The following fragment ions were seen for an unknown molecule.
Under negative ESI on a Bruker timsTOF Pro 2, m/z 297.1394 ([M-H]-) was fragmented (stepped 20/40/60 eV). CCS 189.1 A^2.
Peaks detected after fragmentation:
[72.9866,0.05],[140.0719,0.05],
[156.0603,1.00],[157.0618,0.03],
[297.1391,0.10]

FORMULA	C13H22N4O2S
GROUPS	alcohol; urea
SMILES	CCCCc1nnc(NC(=O)NC2(CO)CCCC2)s1
